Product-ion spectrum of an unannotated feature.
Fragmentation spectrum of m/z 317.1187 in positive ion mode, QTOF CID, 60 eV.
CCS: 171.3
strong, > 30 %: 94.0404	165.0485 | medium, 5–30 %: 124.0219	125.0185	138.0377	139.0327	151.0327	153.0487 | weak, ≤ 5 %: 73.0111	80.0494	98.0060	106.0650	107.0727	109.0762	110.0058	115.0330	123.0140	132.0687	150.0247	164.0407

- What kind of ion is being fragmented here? [M+H]+
- Monoisotopic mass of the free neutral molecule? 316.1106
- What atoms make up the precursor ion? C14H17N6OS+
- Major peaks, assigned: 165.0485 C8H9N2S+; 164.0407 C8H8N2S+; 153.0487 C7H9N2S+; 151.0327 C7H7N2S+; 150.0247 C7H6N2S+; 139.0327 C6H7N2S+; 94.0404 C4H4N3+
- Give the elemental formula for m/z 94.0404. C4H4N3+
- What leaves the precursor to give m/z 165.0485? C6H8N4O
- What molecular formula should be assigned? C14H16N6OS
- rdbe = 10
- Which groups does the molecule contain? amide, aniline nitrogen, imidazole, thiazole
- Any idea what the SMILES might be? Cc1cn2c(CN(C)C(=O)c3nccnc3N)c(C)nc2s1
